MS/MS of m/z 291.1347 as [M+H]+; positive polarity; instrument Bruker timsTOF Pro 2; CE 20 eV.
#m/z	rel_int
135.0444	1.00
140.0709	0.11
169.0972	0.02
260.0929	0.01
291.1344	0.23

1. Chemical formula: C15H18N2O4
2. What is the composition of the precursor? C15H19N2O4+
3. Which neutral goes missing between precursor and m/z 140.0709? C8H9NO2
4. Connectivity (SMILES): CN1CCC(C(=O)NCc2cccc3c2OCO3)CC1=O
5. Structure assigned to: N-[(1,3-dioxaindan-4-yl)methyl]-1-methyl-2-oxopiperidine-4-carboxamide
